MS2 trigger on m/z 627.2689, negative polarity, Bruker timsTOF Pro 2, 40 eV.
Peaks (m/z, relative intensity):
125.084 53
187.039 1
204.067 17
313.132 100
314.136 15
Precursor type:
[2M-H]-
Top-ranked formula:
C16H18N4O3
Functional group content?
amide; methoxy; benzene ring; furan
Annotated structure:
CCc1nc(CNC(=O)Cc2coc3cc(OC)ccc23)n[nH]1
